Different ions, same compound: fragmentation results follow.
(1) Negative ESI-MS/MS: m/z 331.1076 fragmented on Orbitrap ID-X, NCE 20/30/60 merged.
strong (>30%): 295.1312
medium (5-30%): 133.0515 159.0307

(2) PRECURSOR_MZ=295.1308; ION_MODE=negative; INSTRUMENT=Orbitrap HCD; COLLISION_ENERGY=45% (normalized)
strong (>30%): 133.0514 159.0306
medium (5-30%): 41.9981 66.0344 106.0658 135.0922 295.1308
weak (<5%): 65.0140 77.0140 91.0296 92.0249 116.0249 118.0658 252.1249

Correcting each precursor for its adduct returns 296.1382 from 331.1076 as [M+Cl]-, 296.1381 from 295.1308 as [M-H]-.
Which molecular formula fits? C15H16N6O. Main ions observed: from the [M-H]- precursor, 159.0306 C7H3N4O-, 135.0922 C8H11N2-, 133.0514 C6H5N4-, 106.0658 C7H8N-, 41.9981 CNO-. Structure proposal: Cn1nc2c(c1C(=O)Nc1ccc3ncnn3c1)CCCC2.
